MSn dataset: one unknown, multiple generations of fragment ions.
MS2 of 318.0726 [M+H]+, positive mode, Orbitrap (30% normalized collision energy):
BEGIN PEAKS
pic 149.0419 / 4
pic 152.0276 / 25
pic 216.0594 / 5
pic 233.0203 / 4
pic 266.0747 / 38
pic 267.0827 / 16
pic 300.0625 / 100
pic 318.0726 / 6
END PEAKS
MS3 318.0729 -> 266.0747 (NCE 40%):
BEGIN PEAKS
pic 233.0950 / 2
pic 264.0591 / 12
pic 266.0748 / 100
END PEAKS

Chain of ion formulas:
C15H16N3OS2+ -(H4OS)-> C15H12N3S+
What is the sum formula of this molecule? C15H15N3OS2. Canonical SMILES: OC(CNc1nc2cnccc2s1)(c1cccs1)C1CC1.
